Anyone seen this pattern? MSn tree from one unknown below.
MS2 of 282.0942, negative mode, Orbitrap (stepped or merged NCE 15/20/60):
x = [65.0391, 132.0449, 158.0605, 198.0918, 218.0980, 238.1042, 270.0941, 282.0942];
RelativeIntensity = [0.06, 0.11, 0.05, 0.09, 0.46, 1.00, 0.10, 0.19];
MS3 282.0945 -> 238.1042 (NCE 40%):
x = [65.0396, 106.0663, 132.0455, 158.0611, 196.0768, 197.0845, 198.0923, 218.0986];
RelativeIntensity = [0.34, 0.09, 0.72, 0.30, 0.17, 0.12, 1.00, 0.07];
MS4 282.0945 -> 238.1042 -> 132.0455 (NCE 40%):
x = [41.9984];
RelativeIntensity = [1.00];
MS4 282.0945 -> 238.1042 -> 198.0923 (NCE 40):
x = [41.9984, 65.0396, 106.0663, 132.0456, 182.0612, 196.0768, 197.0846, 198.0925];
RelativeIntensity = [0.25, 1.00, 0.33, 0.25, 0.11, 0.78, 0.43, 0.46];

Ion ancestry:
C14H14F2NO3- -(CO2)-> C13H14F2NO- -(C5H8F2)-> C8H6NO-
C14H14F2NO3- -(CO2)-> C13H14F2NO- -(F2H2)-> C13H12NO-
1. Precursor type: [M-H]-
2. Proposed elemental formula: C14H15F2NO3
3. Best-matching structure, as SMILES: CC(F)(F)C1(C(=O)Nc2cccc(CC(=O)O)c2)CC1
